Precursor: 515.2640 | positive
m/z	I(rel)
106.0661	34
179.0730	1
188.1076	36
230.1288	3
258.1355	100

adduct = [2M+H]+
neutral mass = 257.1277
formula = C13H15N5O
smiles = O=C(Nc1ccc(Cc2nnn[nH]2)cc1)C1CCC1
instrument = Bruker timsTOF Pro 2
collision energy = 20/40/60 eV combined
ccs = 223.8
